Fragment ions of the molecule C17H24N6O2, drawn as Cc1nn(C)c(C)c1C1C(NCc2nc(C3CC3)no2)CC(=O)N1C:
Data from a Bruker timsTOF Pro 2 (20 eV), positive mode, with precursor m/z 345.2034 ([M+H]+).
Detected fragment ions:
235.120 999
314.161 859
125.072 116
111.093 112
206.129 80
345.204 78
204.115 40
123.056 25
